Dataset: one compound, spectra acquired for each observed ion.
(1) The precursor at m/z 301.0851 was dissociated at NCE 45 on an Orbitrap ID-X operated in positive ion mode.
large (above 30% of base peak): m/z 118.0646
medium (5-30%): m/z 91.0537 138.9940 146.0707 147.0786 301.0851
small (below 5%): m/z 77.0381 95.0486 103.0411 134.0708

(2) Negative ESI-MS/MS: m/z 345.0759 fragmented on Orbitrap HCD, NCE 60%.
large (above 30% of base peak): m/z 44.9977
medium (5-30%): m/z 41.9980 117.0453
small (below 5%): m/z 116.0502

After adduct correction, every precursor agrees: 300.0778 from 301.0851 as [M+H]+, 300.0777 from 345.0759 as [M+HCOO]-.
Formula: C15H13ClN4O
Fragments: from the [M+HCOO]- precursor, 117.0453 C7H5N2-, 41.9980 CNO-
Smiles: Cn1nnc2cc(CNC(=O)c3cccc(Cl)c3)ccc21
Name: 3-CHLORO-N-[(1-METHYL-1H-1,2,3-BENZOTRIAZOL-5-YL)METHYL]BENZAMIDE
